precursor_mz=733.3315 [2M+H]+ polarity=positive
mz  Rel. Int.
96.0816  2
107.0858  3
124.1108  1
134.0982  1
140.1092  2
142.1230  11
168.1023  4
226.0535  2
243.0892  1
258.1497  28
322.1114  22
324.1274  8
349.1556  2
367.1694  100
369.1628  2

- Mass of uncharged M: 366.1613
- Deduce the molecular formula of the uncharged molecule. C18H26N2O4S
- What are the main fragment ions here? 324.1274 C16H22NO4S+; 322.1114 C16H20NO4S+; 258.1497 C16H20NO2+; 168.1023 C9H14NO2+; 142.1230 C8H16NO+
- Give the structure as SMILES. CN(C)S(=O)(=O)c1ccc(CC(=O)N2CCC3(CCCOC3)C2)cc1
- MS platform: Bruker timsTOF Pro 2
- Energy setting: 60 eV
- CCS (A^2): 266.7
